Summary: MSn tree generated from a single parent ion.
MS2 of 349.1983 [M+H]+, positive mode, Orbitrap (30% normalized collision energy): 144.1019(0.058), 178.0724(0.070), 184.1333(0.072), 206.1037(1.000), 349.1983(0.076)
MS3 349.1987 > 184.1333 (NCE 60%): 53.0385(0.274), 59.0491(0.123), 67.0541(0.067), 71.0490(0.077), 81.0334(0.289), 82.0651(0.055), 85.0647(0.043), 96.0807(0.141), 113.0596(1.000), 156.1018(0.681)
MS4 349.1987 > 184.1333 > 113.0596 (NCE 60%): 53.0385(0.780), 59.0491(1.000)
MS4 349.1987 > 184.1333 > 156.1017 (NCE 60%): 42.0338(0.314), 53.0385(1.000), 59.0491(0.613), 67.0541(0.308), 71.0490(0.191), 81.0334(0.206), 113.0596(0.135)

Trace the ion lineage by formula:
C16H25N6O3+ -(C6H7N5O)-> C10H18NO2+ -(C4H9N)-> C6H9O2+
C16H25N6O3+ -(C6H7N5O)-> C10H18NO2+ -(C2H4)-> C8H14NO2+
Which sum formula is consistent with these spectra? C16H24N6O3. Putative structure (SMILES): C(CCNc1nc2c(cnn2C)c(=O)[nH]1)N1CCC(C(=O)OC)CC1.
